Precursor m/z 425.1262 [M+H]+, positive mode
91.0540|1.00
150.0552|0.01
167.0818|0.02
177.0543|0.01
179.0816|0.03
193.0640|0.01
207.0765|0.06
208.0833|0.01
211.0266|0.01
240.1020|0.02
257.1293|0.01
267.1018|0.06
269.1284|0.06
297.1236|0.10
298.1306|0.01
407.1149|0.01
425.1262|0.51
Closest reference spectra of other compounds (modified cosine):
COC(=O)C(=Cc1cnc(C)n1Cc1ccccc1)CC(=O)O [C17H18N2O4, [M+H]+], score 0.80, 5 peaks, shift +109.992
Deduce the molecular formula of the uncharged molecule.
C23H21ClN2O4
Suggested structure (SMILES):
COc1cccc(C=NNC(=O)COc2ccc(Cl)cc2)c1OCc1ccccc1
MS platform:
Orbitrap ID-X
Collision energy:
NCE 20
